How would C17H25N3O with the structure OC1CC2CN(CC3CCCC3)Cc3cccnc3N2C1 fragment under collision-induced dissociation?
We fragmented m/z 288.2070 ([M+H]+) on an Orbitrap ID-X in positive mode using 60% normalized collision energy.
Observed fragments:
strong (>30%): 135.1164 95.0599
medium (5-30%): 191.1178 171.0916 159.0915 133.0757 55.0540 93.0694
